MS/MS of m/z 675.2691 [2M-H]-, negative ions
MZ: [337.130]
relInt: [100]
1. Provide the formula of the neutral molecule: C18H18N4O3
2. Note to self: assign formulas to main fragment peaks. 337.130 C18H17N4O3-
3. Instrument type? Bruker timsTOF Pro 2
4. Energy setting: 20 eV
5. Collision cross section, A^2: 264.0
